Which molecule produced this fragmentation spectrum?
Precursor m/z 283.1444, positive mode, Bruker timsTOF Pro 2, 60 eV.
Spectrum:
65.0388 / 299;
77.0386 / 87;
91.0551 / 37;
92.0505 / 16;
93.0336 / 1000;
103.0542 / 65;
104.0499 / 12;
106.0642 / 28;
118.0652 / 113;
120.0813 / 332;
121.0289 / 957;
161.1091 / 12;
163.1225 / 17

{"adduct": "[M+H]+", "formula": "C17H18N2O2", "smiles": "O=C(c1ccc(O)cc1)N1CCN(c2ccccc2)CC1"}
